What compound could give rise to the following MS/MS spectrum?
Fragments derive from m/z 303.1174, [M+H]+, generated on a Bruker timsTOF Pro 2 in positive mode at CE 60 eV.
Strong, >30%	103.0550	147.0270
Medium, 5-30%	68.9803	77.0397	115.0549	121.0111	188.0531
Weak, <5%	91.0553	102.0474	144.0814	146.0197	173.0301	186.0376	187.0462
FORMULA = C16H18N2O2S
SMILES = c1(C)nc(-c2cccc(CNC(=O)C3CCCO3)c2)cs1
